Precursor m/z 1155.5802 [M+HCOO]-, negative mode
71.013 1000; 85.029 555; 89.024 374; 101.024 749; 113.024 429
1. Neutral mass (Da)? 1110.5822
2. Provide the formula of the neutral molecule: C53H90O24
3. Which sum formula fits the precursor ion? C54H91O26-
4. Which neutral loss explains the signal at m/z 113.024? C49H86O23
5. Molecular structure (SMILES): C1(O)C(OC2CC(O)C34CC35CCC3(C)C(C(C)CCC(OC6OCC(O)C(O)C6O)C(C)(C)OC6OC(CO)C(O)C(O)C6O)CCC3(C)C5C(O)CC4C2(C)C)OC(CO)C(OC2OC(CO)C(O)C(O)C2O)C1O
6. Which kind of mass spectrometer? Orbitrap ID-X
7. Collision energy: NCE 15/20/60 merged
